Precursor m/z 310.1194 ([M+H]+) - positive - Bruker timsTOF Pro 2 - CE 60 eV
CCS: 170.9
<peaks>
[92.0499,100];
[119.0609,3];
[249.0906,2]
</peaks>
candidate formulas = C17H15N3O3 (+2.5 ppm), C14H22ClF2NS (-2.7 ppm), C11H17F2N3O5 (-4.9 ppm); 40 CHNOPSFCl formulas within 10 ppm
formula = C17H15N3O3
groups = amide, methoxy, benzene ring, pyridine, pyrimidine
smiles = COc1ccc(NC(=O)c2cnc3c(C)cccn3c2=O)cc1
name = N-(4-methoxyphenyl)-9-methyl-4-oxo-4H-pyrido[1,2-a]pyrimidine-3-carboxamide
